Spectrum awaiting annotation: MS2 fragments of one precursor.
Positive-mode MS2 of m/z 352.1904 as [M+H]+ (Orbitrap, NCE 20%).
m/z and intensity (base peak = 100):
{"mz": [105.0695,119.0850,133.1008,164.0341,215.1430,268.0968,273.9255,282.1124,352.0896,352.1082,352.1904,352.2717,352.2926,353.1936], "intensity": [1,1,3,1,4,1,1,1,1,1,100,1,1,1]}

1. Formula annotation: C22H25NO3
2. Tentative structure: CC1(C)CCC(C)(C)c2cc(C(=O)Nc3ccc(C(=O)O)cc3)ccc21
